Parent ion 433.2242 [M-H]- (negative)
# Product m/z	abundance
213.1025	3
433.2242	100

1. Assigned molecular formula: C25H30N4O3
2. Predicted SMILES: COc1cccc(CNC(=O)CN2CCC3(CC2)N=C(c2ccc(C)c(C)c2)C(=O)N3)c1
3. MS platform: Orbitrap ID-X
4. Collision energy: 20% (normalized)
